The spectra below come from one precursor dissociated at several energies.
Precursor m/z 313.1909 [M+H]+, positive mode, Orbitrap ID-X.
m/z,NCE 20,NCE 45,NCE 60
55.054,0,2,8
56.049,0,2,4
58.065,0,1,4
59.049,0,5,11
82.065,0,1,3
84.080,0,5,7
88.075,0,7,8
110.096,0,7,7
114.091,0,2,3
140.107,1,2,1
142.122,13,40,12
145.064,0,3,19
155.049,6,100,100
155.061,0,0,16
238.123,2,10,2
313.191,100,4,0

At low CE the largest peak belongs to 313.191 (C19H25N2O2+); by high CE, 155.049 (C11H7O+) is largest.
Q: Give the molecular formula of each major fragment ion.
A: 238.123 C16H16NO+, 155.049 C11H7O+, 142.122 C8H16NO+, 59.049 C3H7O+
Q: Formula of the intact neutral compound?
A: C19H24N2O2
Q: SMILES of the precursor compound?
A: COCCN1CCC(NC(=O)c2ccc3ccccc3c2)CC1
